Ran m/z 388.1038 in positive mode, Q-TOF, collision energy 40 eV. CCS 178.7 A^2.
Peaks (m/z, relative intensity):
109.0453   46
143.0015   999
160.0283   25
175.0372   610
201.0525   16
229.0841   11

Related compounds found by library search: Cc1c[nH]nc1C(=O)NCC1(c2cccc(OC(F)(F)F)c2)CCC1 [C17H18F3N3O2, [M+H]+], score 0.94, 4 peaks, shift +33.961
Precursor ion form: [M+H]+
Possible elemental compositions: C17H17ClF3N3O2 (+1.0 ppm), C15H28Cl2NO2PS (+2.5 ppm), C14H21Cl2F2N3O3 (+9.6 ppm); 148 CHNOPSFCl formulas within 10 ppm
Which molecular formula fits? C17H17ClF3N3O2
Give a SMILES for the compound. Cn1cc(Cl)c(C(=O)NCC2(c3cccc(OC(F)(F)F)c3)CCC2)n1
